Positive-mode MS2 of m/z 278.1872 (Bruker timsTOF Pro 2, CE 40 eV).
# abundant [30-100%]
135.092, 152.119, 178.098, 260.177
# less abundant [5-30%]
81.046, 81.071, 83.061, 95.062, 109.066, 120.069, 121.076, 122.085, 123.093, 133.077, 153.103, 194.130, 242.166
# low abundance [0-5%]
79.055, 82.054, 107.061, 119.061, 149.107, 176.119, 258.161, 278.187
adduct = [M+H]+
neutral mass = 277.1790
fragments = 260.177 C15H22N3O+, 194.130 C10H16N3O+, 178.098 C9H12N3O+, 152.119 C8H14N3+, 135.092 C8H11N2+, 123.093 C7H11N2+, 95.062 C5H7N2+, 81.071 C6H9+
formula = C15H23N3O2
groups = amide; alcohol; imidazole
smiles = O=C(CC1(O)CCCC1)NCC1CCc2nccn2C1
name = 2-(1-hydroxycyclopentyl)-N-({5H,6H,7H,8H-imidazo[1,2-a]pyridin-6-yl}methyl)acetamide
